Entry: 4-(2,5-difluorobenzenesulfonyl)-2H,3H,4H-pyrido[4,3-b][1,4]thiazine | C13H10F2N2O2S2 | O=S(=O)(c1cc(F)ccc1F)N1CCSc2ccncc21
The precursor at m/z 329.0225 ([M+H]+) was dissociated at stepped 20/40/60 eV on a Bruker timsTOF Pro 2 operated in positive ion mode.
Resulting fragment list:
strong (>30%): 119.0608 [C7H7N2+] 125.0296 [C6H7NS+] 137.0173 [C6H5N2S+] 151.0329 [C7H7N2S+] 152.0405 [C7H8N2S+] 329.0225 [C13H11F2N2O2S2+]
medium (5-30%): 79.0417 [C5H5N+] 124.0220 [C6H6NS+] 139.0134 153.0395 154.0362
weak (<5%): 118.0527 [C7H6N2+]
